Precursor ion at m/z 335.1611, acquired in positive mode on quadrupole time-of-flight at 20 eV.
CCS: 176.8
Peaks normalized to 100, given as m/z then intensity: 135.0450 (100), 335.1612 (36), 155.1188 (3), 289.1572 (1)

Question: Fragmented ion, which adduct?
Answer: [M+H]+
Question: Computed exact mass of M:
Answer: 334.1529
Question: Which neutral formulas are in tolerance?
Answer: C18H26N2S2 (+0.2 ppm), C17H22N2O5 (+2.8 ppm), C11H24F2N2O7 (-4.0 ppm), C17H31ClS2 (-5.2 ppm), C14H23F5O3 (-8.7 ppm); 46 CHNOPSFCl formulas within 10 ppm
Question: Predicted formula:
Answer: C17H22N2O5
Question: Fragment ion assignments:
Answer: 135.0450 C8H7O2+
Question: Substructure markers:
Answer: 135.0450 = methylenedioxybenzyl or methoxybenzoyl
Question: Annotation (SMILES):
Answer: COc1ccccc1C(=O)N1CCN(C2(C(=O)O)CCOC2)CC1
Question: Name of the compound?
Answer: 3-[4-(2-methoxybenzoyl)piperazin-1-yl]oxolane-3-carboxylic acid
